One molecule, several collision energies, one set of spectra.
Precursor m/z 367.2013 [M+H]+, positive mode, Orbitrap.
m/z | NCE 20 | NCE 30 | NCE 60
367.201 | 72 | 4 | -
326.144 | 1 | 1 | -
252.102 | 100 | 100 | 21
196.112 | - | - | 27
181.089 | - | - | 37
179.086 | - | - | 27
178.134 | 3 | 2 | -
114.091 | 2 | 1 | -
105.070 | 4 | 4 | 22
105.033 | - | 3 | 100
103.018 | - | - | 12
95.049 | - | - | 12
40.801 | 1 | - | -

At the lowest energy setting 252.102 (C16H14NO2+) is the base peak; at the highest, 105.033 (C7H5O+) is.
Product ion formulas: 252.102 C16H14NO2+, 196.112 C14H14N+, 181.089 C13H11N+, 105.070 C8H9+, 105.033 C7H5O+, 103.018 C7H3O+, 95.049 C6H7O+. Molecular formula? C22H26N2O3. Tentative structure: COCC1CCN(C(=O)c2ccc(C(=O)NCc3cccc(C)c3)cc2)C1. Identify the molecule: 4-[3-(methoxymethyl)pyrrolidine-1-carbonyl]-N-[(3-methylphenyl)methyl]benzamide.
